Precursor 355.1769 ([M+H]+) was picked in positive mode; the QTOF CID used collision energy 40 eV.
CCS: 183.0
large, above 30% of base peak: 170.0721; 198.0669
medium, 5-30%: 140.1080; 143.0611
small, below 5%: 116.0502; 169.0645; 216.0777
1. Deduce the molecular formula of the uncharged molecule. C19H22N4O3
2. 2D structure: O=C(O)CCC1CCCCN1C(=O)c1cccc(Nc2cnccn2)c1
